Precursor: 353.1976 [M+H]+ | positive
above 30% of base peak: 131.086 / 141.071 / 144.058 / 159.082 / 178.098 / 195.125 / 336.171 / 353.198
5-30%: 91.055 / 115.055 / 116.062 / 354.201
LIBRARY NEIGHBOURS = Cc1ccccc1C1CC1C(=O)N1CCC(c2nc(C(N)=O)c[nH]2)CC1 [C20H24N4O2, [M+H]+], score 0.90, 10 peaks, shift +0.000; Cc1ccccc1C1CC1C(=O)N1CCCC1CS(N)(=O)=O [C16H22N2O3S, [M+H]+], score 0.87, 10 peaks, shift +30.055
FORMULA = C20H24N4O2
FRAGMENTS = 195.125 C9H15N4O+, 178.098 C9H12N3O+, 159.082 C11H11O+, 144.058 C8H6N3+, 141.071 C11H9+
SMILES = CC1C(C(=O)N2CCC(c3nc(C(N)=O)c[nH]3)CC2)C1c1ccccc1
NAME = 2-[1-(2-methyl-3-phenylcyclopropanecarbonyl)piperidin-4-yl]-1H-imidazole-4-carboxamide
INSTRUMENT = Bruker timsTOF Pro 2
COLLISION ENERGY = stepped 20/40/60 eV
CCS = 183.4
